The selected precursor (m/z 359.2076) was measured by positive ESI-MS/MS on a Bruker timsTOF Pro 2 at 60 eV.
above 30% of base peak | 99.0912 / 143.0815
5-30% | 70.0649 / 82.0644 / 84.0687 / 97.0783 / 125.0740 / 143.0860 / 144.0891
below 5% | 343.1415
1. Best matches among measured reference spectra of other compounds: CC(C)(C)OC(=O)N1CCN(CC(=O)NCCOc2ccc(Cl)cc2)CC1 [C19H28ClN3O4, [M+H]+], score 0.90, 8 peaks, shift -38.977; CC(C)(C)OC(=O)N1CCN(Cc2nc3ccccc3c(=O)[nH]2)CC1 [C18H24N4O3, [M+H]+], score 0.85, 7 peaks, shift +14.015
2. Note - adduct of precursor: [M+H]+
3. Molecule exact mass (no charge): 358.2005
4. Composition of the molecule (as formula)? C19H26N4O3
5. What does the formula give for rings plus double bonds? 9
6. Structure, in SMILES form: CC(C)(C)OC(=O)N1CCN(Cc2nnc(Cc3ccccc3)o2)CC1
